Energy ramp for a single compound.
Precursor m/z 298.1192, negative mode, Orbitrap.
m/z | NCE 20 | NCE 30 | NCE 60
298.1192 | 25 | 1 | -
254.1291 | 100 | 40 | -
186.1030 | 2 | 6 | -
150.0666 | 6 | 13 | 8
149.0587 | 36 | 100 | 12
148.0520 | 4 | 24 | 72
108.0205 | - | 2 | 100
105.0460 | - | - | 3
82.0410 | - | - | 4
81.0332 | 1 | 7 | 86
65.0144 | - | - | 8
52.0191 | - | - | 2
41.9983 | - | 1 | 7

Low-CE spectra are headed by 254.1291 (C15H16N3O-); high-CE spectra are headed by 108.0205 (C4H2N3O-).
ADDUCT: [M-H]-
FRAGMENTS: 254.1291 C15H16N3O-, 150.0666 C7H8N3O-, 149.0587 C7H7N3O-, 148.0520 C7H6N3O-, 108.0205 C4H2N3O-, 81.0332 C3H3N3-
FORMULA: C16H17N3O3
SMILES: CC(c1ccccc1)n1ccc(NC(=O)C2(C(=O)O)CC2)n1
